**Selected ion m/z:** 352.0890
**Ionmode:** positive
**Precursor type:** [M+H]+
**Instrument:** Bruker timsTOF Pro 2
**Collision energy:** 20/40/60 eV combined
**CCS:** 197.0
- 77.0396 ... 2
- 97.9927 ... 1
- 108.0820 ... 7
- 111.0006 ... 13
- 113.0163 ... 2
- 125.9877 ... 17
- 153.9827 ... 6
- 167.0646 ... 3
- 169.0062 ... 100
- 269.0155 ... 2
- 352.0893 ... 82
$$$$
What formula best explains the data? C16H18ClN3O2S. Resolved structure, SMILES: COc1ccc(Cl)cc1C(=O)Nc1ncc(C2CCNCC2)s1.
